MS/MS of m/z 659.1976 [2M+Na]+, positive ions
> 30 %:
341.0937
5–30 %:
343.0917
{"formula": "C16H18N2O3S", "instrument": "Bruker timsTOF Pro 2", "collision_energy": "20 eV", "ccs": "258.7"}
